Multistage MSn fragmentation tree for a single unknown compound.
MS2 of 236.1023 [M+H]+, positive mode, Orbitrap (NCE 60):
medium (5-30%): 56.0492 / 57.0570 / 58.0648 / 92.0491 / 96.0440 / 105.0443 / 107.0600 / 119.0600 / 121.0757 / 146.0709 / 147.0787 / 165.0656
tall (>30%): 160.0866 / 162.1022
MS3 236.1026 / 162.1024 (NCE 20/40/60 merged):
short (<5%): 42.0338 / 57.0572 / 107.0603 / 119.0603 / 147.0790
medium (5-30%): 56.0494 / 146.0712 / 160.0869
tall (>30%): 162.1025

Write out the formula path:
C11H14N3O3+, minus C2H2O3 gives C9H12N3+
- Which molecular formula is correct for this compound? C11H13N3O3
- Propose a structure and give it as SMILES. CN1CCN(c2cccc(C(=O)O)n2)CC1=O
